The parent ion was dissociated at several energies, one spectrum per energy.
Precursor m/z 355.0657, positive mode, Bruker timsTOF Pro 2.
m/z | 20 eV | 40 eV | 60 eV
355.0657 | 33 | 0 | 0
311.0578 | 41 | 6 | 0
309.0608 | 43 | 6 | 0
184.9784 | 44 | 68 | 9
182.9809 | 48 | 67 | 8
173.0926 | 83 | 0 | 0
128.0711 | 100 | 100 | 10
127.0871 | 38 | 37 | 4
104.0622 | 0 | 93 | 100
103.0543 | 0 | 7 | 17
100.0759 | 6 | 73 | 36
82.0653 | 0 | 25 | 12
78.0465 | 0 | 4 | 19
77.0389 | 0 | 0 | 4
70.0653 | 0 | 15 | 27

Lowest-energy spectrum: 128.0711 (C6H10NO2+) on top. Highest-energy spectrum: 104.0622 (C8H8+) on top.
Adduct	[M+H]+
Fragments	309.0608 C14H18BrN2O+; 182.9809 C8H8Br+; 173.0926 C7H13N2O3+; 128.0711 C6H10NO2+; 127.0871 C6H11N2O+; 104.0622 C8H8+; 103.0543 C8H7+; 100.0759 C5H10NO+
Formula	C15H19BrN2O3
Smiles	OC(=O)C1CCCN1CC(=O)NC(C)c1ccc(Br)cc1
